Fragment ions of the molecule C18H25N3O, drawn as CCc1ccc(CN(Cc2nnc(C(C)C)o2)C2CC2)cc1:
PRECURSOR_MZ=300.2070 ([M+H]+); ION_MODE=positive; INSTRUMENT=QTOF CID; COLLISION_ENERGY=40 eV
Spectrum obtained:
S [30-100%]: 119.0861 [C9H11+]
M [5-30%]: 91.0548 [C7H7+] 117.0702 [C9H9+]
W [0-5%]: 104.0623 [C8H8+]
Collision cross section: 175.5
